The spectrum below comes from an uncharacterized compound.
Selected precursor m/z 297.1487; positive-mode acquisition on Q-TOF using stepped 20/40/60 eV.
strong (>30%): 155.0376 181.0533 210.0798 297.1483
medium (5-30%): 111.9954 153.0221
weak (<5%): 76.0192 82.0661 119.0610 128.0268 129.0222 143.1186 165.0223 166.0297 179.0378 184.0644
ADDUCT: [M+H]+
PRECURSOR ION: C14H22ClN4O+
FORMULA: C14H21ClN4O
RDBE: 6
GROUPS: amide; tertiary amine; aniline nitrogen; pyridine; piperazine; aryl chloride
SMILES: C1CN(CC(=O)NCCC)CCN1c1cc(Cl)ccn1
NAME: 2-[4-(4-chloropyridin-2-yl)piperazin-1-yl]-N-propylacetamide
